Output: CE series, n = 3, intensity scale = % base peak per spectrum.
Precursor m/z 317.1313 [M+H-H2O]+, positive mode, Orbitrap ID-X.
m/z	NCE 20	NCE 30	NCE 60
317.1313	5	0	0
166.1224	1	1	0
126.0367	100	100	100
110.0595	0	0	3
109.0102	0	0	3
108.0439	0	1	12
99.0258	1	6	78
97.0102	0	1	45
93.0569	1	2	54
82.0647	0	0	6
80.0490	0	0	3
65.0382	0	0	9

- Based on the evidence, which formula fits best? C17H22N2O3S
- Inferred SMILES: CCCCOc1ccc(NC(=O)NCC(O)c2cccs2)cc1
